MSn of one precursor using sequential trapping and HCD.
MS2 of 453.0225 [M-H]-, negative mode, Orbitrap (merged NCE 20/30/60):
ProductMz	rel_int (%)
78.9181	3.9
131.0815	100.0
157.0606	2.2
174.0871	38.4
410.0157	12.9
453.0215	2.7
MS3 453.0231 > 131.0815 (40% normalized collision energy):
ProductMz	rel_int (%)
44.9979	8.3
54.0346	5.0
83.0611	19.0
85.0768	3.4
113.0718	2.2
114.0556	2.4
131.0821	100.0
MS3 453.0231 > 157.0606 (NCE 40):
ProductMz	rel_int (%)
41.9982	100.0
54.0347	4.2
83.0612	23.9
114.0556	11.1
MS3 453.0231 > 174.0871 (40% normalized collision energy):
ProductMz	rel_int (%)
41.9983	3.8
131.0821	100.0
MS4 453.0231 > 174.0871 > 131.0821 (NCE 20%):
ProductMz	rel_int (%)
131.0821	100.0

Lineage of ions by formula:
C17H18BrN4O4S- -(C11H6BrNOS)-> C6H12N3O3- -(CHNO)-> C5H11N2O2-
{"formula": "C17H19BrN4O4S", "smiles": "NC(=O)NCCCC(NC(=O)Cc1csc(-c2cccc(Br)c2)n1)C(=O)O"}
